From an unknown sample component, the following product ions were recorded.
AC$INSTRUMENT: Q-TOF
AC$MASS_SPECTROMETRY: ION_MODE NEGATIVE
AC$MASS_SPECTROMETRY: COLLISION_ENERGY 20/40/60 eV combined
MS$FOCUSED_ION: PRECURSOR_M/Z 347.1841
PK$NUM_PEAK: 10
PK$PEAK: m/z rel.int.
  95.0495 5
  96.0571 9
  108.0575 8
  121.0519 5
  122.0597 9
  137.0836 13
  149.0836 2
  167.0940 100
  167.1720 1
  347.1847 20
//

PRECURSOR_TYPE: [M-H]-. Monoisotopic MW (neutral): 348.1910. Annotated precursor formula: C16H23N6O3-. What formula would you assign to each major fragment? 167.0940 C7H11N4O-; 137.0836 C6H9N4-; 122.0597 C7H8NO-; 108.0575 C5H6N3-; 96.0571 C4H6N3-. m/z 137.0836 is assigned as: C6H9N4-. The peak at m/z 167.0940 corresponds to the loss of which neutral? C9H12N2O2. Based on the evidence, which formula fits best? C16H24N6O3. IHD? 8. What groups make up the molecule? amide; morpholine. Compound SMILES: Cc1n[nH]c(C2CN(C(=O)CCCc3nc(C(C)C)no3)CCO2)n1.
